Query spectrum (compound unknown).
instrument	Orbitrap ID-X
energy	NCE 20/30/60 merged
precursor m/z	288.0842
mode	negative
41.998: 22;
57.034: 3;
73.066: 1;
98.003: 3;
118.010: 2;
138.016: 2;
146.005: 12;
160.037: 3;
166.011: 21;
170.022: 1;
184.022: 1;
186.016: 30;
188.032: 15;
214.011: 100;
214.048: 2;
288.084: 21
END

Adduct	[M-H]-
Neutral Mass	289.0926
Precursor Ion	C13H13F3NO3-
Fragments	166.011 C8H2F2NO-, 146.005 C8HFNO-, 41.998 CNO-
Formula	C13H14F3NO3
Smiles	CC(C)(C)OC(=O)Nc1cc(C=O)cc(C(F)(F)F)c1
